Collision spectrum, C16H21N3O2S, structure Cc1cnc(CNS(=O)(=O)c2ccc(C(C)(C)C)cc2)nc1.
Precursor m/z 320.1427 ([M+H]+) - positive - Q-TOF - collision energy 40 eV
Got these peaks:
91.0546 56
105.0704 83
107.0608 30
122.0719 34
123.0794 34
133.1017 100
161.1080 23
198.1033 14
Ion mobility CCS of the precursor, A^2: 183.0
